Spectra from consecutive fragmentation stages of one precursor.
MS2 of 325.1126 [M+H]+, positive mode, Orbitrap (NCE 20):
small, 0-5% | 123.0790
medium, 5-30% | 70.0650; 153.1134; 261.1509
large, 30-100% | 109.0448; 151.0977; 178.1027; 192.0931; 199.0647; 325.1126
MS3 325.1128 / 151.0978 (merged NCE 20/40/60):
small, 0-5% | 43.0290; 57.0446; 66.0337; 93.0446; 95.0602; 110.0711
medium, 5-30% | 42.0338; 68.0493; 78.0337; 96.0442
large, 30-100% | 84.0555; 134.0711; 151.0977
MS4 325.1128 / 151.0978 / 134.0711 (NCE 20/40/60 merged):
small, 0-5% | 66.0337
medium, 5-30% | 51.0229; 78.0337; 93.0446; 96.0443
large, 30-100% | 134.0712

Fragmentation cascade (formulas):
C14H18FN4O2S+, minus C7H7FO2S gives C7H11N4+, minus H3N gives C7H8N3+
formula: C14H17FN4O2S
name: 3-{1-[(3-FLUOROPHENYL)METHANESULFONYL]PYRROLIDIN-2-YL}-5-METHYL-4H-1,2,4-TRIAZOLE
smiles: Cc1nc(C2CCCN2S(=O)(=O)Cc2cccc(F)c2)n[nH]1
